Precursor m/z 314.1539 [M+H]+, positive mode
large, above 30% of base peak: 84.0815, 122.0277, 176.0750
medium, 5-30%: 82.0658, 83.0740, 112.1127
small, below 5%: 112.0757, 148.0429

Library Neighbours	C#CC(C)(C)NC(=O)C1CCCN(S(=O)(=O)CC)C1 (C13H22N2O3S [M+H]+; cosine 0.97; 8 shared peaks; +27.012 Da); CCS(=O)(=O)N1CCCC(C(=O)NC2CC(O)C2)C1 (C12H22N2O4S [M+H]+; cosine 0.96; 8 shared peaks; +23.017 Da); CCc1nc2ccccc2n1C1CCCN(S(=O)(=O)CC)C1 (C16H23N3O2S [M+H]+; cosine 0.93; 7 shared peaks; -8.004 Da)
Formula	C14H23N3O3S
Precursor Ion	C14H24N3O3S+
Diagnostic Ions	84.0815 = tetrahydropyridinium (piperidine type)
Smiles	CCS(=O)(=O)N1CCCC(C(=O)NCC2(C#N)CCC2)C1
Instrument	Bruker timsTOF Pro 2
Collision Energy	40 eV
Ccs	169.8
